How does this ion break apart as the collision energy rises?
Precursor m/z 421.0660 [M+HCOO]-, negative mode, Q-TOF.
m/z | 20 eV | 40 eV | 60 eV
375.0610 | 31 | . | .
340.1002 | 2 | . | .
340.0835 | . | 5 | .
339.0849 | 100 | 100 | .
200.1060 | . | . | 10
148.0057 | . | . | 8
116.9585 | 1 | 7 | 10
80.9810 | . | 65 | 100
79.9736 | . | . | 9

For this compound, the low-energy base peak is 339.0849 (C15H19N2O3S2-) and the high-energy base peak is 80.9810 (C4HS-).
formula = C15H21ClN2O3S2
smiles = CN(CC(=O)NCCC1=CCCCC1)S(=O)(=O)c1ccc(Cl)s1
